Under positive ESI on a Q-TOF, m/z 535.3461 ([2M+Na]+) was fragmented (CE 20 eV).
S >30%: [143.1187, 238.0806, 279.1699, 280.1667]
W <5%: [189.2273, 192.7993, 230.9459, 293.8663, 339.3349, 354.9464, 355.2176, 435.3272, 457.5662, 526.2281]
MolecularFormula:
C13H24N2O3
Identify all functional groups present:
ester, methoxy, urea
Identify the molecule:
methyl 4-{[cyclohexyl(methyl)carbamoyl]amino}butanoate
Resolved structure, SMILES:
C(CNC(=O)N(C)C1CCCCC1)CC(=O)OC
